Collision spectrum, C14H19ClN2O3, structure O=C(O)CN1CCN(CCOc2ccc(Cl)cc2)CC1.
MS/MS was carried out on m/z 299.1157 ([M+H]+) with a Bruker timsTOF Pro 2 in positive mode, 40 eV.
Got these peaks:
  (97.076,100)
  (99.092,98)
  (112.100,82)
  (102.055,52)
  (98.084,45)
  (142.074,41)
  (155.026,29)
  (198.067,29)
CCS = 171.8
